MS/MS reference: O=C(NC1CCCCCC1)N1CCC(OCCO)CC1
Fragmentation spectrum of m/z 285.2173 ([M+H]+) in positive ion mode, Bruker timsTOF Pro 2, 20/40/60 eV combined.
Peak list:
(146.1181, 100)(C7H16NO2+) (84.0812, 78)(C5H10N+) (285.2178, 62)(C15H29N2O3+) (172.0974, 22)(C8H14NO3+) (110.0605, 11)(C6H8NO+) (128.0714, 10)(C6H10NO2+) (223.1813, 7)(C13H23N2O+) (189.1241, 6)(C8H17N2O3+)
